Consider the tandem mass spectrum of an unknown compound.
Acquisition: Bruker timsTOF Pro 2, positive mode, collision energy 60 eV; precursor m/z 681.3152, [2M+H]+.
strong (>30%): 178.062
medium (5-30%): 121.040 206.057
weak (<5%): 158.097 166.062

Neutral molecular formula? C18H20N4O3
Structure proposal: CCc1cccc(C)c1NC(=O)Cn1c(=O)c(C#N)c(C)n(C)c1=O
